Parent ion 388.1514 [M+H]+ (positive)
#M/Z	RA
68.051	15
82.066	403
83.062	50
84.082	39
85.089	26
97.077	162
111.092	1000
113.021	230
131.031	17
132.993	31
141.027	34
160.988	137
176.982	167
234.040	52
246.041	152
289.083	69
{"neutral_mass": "387.1428", "formula": "C17H23F2N3O3S", "fragments": "176.982 C6H3F2O2S+, 113.021 C6H3F2+, 111.092 C6H11N2+, 97.077 C5H9N2+, 82.066 C5H8N+", "smiles": "O=C(CN1CCCN(S(=O)(=O)c2cc(F)cc(F)c2)CC1)N1CCCC1", "instrument": "Bruker timsTOF Pro 2", "collision_energy": "60 eV"}
